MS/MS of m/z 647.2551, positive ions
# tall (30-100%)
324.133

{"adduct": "[2M+H]+", "formula": "C16H16F3N3O", "instrument": "Bruker timsTOF Pro 2", "collision_energy": "40 eV", "ccs": "234.3"}
